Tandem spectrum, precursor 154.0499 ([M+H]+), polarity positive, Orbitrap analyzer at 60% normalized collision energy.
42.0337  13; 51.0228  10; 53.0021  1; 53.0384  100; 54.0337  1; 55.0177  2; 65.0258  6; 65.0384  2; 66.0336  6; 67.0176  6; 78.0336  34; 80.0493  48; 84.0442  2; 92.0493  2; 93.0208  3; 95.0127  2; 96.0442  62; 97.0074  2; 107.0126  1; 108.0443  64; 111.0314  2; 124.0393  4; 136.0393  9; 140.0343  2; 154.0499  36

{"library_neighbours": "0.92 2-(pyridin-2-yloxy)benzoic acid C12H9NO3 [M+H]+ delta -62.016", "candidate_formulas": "C7H7NO3 (+0.2 ppm), C5H9F2NS (+1.6 ppm)", "formula": "C7H7NO3", "precursor_ion": "C7H8NO3+", "neutral_losses": "H2O (water) to 136.0393; CH2O2 (formic acid (or H2O + CO)) to 108.0443", "smiles": "c1(=O)c(C(=O)O)cccn1C"}
